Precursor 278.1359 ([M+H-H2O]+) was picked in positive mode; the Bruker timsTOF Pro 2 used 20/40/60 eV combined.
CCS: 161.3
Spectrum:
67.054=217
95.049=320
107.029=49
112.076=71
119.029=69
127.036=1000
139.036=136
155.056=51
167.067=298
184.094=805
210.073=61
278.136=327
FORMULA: C16H19F2NO2
RDBE: 7
GROUPS: amide, alcohol, benzene ring, aryl fluoride
SMILES: O=C(NCC1(c2ccc(F)cc2F)CC1)C1(O)CCCC1
